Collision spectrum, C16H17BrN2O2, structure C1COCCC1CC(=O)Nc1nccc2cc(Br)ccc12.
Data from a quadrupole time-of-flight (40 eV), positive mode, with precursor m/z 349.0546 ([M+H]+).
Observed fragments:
83.0497 / 17, 205.9605 / 10, 222.9869 / 100
